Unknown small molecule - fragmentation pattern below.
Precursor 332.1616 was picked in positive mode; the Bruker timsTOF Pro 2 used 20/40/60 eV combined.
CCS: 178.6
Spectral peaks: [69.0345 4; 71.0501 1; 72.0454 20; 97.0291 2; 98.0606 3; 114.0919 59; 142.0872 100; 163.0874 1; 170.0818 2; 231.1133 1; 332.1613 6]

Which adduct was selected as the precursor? [M+H]+
Give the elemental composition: C17H21N3O4
Annotation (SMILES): COc1cc(C)cc(-c2noc(C3CCC(C(=O)N(C)C)O3)n2)c1
